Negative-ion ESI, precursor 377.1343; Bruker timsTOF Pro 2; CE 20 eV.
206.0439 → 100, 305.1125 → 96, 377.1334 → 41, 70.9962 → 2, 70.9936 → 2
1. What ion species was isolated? [M-H]-
2. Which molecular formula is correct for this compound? C19H23FN2O3S
3. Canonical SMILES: Cc1nc(Cc2ccc(F)cc2)sc1C(=O)N(CCC(=O)O)CC(C)C
